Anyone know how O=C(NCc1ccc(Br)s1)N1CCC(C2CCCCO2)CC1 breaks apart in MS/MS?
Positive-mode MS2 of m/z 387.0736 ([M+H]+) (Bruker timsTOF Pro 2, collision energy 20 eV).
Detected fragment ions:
# +++ [30-100%]
196.134,174.922
# ++ [5-30%]
170.155,387.074,211.144,152.144
# + [0-5%]
225.161
Collision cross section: 185.1
